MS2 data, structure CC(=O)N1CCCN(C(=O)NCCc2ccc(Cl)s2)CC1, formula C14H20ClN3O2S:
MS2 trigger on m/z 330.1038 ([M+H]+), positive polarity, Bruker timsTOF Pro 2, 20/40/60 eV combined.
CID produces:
330.1043 [6] | 294.1279 [9] | 169.0980 [13] | 152.0174 [4] | 143.1189 [100] | 127.0875 [58] | 126.0919 [4] | 101.1081 [31] | 100.0764 [33] | 99.0923 [3] | 99.0558 [3] | 84.0811 [11] | 72.0446 [2]
Collision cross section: 166.3
